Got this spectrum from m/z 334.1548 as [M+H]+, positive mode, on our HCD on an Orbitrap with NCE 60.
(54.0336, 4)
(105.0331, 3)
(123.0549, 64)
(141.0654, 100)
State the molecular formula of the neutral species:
C20H19N3O2
Parent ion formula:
C20H20N3O2+
Count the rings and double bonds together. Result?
13
Resolved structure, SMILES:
O=C(Nc1ccc(C)cc1C(=O)c1ccccc1)c1cc(C)n(C)n1
